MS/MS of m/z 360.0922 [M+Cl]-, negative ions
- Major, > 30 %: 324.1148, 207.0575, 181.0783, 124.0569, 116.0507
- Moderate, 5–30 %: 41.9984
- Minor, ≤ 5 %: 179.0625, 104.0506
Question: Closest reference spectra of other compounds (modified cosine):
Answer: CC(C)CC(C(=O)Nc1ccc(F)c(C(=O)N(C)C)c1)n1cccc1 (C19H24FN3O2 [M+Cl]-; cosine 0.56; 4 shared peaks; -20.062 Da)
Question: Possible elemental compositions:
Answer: C18H16FN3O2 (+0.4 ppm), C11H21F5NO2P (-0.6 ppm), C15H17F2N3O3 (-3.1 ppm), C10H23N5O3S2 (-4.4 ppm); 23 CHNOPSFCl formulas within 5 ppm
Question: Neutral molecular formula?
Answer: C18H16FN3O2
Question: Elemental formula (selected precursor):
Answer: C18H16ClFN3O2-
Question: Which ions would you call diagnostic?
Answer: 41.9984 = cyanate
Question: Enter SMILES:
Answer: Cc1ccc(NC(=O)CNC(=O)c2c[nH]c3ccccc23)cc1F
Question: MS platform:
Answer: Orbitrap ID-X, MSn scans merged into one pseudo-MS2
Question: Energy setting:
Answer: merged NCE 15/20/40/60
